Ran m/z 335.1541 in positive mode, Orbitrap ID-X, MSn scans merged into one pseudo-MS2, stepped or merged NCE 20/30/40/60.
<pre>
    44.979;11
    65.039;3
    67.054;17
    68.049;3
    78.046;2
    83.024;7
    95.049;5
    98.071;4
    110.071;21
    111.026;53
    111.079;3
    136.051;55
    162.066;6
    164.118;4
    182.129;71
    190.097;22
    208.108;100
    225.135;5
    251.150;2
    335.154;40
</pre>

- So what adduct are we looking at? [M+H]+
- MolecularFormula: C16H22N4O2S
- In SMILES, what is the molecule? CC(NC(=O)Nc1cc(C2CCCOC2)nn1C)c1cccs1
